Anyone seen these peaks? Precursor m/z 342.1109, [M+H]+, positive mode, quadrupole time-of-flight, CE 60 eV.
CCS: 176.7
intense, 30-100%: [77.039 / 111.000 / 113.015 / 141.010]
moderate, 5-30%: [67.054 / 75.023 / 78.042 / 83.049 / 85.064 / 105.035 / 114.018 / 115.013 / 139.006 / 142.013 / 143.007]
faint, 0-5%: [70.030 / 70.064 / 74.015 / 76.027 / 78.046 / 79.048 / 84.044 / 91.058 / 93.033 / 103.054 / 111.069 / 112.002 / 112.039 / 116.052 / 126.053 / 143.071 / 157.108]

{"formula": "C16H20ClNO5", "fragments": "141.010 C7H6ClO+, 113.015 C6H6Cl+, 111.000 C6H4Cl+, 85.064 C5H9O+, 83.049 C5H7O+, 77.039 C6H5+, 75.023 C6H3+, 67.054 C5H7+", "diagnostic_ions": "77.039 = phenyl", "smiles": "O=C(O)CCN(C(=O)COc1ccccc1Cl)C1CCOCC1"}
